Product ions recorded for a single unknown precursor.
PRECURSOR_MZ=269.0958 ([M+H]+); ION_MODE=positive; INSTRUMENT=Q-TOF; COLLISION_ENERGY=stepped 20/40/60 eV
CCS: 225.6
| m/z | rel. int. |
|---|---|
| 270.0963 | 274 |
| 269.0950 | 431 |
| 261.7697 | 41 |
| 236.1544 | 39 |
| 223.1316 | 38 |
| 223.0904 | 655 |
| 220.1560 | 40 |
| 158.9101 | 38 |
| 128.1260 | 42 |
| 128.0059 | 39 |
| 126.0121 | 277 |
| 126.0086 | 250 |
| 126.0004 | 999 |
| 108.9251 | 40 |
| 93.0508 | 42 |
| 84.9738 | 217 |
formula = C12H16N2O3S
smiles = Cc1nscc1C(=O)N1CCC(C)(C(=O)O)CC1
